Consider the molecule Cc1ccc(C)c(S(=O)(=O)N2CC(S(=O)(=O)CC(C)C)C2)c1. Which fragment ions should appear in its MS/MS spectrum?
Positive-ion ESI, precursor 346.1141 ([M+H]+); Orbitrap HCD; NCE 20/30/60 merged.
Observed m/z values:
# High, above 30% of base peak
105.0696 [C8H9+] 123.0802 169.0317 [C8H9O2S+]
# Mid, 5-30%
79.0539 103.0539 [C8H7+] 224.0740 [C11H14NO2S+] 346.1137 [C15H24NO4S2+]
